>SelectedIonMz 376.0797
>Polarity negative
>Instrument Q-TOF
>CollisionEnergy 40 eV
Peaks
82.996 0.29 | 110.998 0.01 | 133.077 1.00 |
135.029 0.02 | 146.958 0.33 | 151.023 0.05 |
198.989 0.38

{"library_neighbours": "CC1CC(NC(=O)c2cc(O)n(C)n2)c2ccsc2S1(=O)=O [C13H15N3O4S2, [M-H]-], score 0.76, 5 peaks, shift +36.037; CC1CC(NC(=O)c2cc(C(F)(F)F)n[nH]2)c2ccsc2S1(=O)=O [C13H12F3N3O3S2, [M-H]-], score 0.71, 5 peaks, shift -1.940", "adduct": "[M-H]-", "neutral_mass": "377.0868", "candidate_formulas": "C17H19N3O3S2 (+0.5 ppm), C16H24ClNO3S2 (-4.3 ppm), C9H13ClF5N9 (-8.7 ppm); 133 CHNOPSFCl formulas within 10 ppm", "formula": "C17H19N3O3S2", "fragments": "198.989 C8H7O2S2-; 146.958 C4H3O2S2-; 133.077 C8H9N2-; 82.996 C4H3S-", "groups": "sulfone, urea, pyridine, thiophene", "smiles": "CC1CC(NC(=O)Nc2cccc(C3CC3)n2)c2ccsc2S1(=O)=O"}
